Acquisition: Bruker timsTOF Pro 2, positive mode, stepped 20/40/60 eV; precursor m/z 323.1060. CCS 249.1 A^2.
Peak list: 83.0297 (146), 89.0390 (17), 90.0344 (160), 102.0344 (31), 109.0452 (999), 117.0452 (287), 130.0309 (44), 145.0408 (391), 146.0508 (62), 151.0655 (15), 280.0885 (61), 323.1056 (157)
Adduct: [M+H]+
Fragments: 145.0408 C8H5N2O+, 117.0452 C7H5N2+, 109.0452 C7H6F+
Diagnostic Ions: 109.0452 = fluorobenzyl
Formula: C16H11FN6O
Rdbe: 14
Smiles: n1c(Cc2ccc(F)cc2)noc1-c1cccc(-n2cnnn2)c1
Name: 1-(3-{3-[(4-fluorophenyl)methyl]-1,2,4-oxadiazol-5-yl}phenyl)-1H-1,2,3,4-tetrazole
